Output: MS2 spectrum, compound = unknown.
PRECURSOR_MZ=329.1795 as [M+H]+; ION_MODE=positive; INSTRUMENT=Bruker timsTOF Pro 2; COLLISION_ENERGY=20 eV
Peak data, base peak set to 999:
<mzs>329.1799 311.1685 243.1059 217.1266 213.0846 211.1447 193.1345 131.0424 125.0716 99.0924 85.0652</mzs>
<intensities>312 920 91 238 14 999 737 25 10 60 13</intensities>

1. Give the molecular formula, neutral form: C15H22F2N4O2
2. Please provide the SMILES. CC(O)(C(=O)N1CCN(Cc2nccn2C(F)F)CC1)C1CC1
